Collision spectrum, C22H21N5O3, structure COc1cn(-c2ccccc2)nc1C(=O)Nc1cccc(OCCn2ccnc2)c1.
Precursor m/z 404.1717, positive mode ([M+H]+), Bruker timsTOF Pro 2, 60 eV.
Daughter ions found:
Major (over 30%): 104.050 201.066
Moderate (5 to 30%): 77.039 141.045 158.048 186.043
Minor (up to 5%): 68.038 91.055 103.042 116.050 118.065 130.053 159.032
